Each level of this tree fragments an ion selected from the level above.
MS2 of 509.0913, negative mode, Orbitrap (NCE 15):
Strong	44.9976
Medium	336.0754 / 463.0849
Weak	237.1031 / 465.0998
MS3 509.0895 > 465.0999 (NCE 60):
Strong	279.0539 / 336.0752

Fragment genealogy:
C22H17F4N4O4S- -(CO2)-> C21H17F4N4O2S-
adduct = [M+HCOO]-
formula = C21H16F4N4O2S
name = Enzalutamide
smiles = CNC(=O)c1ccc(N2C(=S)N(c3ccc(C#N)c(C(F)(F)F)c3)C(=O)C2(C)C)cc1F
